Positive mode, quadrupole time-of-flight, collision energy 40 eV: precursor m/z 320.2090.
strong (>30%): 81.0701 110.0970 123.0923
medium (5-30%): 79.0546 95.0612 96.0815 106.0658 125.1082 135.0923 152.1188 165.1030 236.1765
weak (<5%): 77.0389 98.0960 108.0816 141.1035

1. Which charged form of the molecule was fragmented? [M+H]+
2. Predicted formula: C16H25N5O2
3. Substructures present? secondary amine
4. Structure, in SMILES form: o1nc(C2(NCc3noc(C(C)(C)C)n3)CCCCC2)nc1C
